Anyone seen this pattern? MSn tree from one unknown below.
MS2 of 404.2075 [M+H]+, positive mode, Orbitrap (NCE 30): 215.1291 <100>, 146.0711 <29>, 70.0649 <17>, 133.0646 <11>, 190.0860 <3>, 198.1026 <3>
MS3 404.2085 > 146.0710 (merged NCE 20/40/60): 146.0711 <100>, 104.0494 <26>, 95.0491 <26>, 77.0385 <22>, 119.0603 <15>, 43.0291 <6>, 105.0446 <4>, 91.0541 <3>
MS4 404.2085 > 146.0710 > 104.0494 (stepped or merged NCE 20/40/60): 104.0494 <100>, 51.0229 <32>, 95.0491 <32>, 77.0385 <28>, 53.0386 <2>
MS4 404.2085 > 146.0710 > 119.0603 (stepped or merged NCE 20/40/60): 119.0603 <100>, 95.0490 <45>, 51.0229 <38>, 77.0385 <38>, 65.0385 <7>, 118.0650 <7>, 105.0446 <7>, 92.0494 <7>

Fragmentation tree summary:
C23H26N5O2+ -(C15H18N2O2)-> C8H8N3+ -(CH2N2)-> C7H6N+
C23H26N5O2+ -(C15H18N2O2)-> C8H8N3+ -(CHN)-> C7H7N2+
{"formula": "C23H25N5O2", "smiles": "n1[nH]c(C2CCCN2C(=O)CNC(=O)c2cc(C)cc(C)c2)nc1-c1ccccc1"}
